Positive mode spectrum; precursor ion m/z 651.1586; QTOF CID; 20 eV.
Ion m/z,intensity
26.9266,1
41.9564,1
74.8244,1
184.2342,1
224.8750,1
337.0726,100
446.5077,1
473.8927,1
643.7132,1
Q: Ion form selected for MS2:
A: [2M+Na]+
Q: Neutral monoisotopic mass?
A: 314.0833
Q: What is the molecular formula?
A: C14H16ClFN2O3
Q: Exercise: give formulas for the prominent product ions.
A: 337.0726 C14H16ClFN2NaO3+
